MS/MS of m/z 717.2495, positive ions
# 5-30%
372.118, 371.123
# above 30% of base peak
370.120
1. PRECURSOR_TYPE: [2M+Na]+
2. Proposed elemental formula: C17H21N3O3S
3. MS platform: Bruker timsTOF Pro 2
4. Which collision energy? 20 eV
5. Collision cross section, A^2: 249.3
